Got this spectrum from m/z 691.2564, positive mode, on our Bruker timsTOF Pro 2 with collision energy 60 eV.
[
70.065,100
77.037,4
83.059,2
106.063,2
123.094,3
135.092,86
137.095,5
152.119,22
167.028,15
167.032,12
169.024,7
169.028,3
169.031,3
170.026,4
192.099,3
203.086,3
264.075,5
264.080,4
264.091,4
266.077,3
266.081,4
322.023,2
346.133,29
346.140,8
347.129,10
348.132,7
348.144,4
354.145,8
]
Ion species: [2M+H]+
Provide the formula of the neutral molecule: C18H20ClN3O2
Assign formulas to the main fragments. 152.119 C8H14N3+; 135.092 C8H11N2+; 70.065 C4H8N+
Predicted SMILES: Cn1cc(C2CCCN2C(=O)C2COc3ccc(Cl)cc3C2)cn1
